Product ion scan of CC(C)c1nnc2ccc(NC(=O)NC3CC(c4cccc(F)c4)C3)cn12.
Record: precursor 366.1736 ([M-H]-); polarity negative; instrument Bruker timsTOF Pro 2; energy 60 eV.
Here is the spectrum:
105.0340 | 4
106.0674 | 12
107.0502 | 3
120.0802 | 3
132.0441 | 6
134.0707 | 5
147.0916 | 8
159.0659 | 4 (C8H7N4-)
160.0759 | 23 (C10H10NO-)
173.0838 | 6 (C9H9N4-)
175.0989 | 100 (C9H11N4-)
